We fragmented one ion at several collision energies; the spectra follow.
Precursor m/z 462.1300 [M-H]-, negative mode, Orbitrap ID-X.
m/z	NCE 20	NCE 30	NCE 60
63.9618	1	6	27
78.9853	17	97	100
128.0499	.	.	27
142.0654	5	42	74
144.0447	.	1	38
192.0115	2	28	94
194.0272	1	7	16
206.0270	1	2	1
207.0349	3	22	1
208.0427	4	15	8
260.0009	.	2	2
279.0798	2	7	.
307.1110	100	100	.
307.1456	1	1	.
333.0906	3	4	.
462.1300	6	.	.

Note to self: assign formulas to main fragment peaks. 78.9853 CH3O2S-; 63.9618 O2S-
Give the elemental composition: C22H23F2N3O4S
Inferred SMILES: Fc1ccc(NC(=O)CS(=O)(=O)c2cn(CC(=O)N(CC)CC)c3ccccc23)c(F)c1
